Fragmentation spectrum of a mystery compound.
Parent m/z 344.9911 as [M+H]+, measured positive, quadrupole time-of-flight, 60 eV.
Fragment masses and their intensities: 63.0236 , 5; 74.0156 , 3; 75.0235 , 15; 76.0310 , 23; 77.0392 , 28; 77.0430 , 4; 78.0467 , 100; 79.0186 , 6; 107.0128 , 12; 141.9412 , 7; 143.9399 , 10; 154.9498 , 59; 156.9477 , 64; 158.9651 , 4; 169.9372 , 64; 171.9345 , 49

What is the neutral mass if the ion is [M+H]+? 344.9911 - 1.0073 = 343.9838 Da.
Allowing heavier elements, C12H13BrN2O3S fits at +2.3 ppm (RDBE 7).
Main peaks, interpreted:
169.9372 C6H3BrO+, loss of C6H11N2O2S
154.9498 C6H4Br+, loss of C6H10N2O3S
141.9412 C5H3Br+, loss of C7H11N2O3S
78.0467 C6H6+, loss of C6H8BrN2O3S
77.0392 C6H5+, loss of C6H9BrN2O3S; phenyl
76.0310 C6H4+, loss of C6H10BrN2O3S
75.0235 C6H3+, loss of C6H11BrN2O3S
Q: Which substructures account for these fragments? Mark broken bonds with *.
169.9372 *Oc1cc(*)ccc1Br
154.9498 *c1ccc(Br)c(*)c1
What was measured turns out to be COc1cc(S(=O)(=O)n2nc(C)cc2C)ccc1Br, i.e. C12H13BrN2O3S.
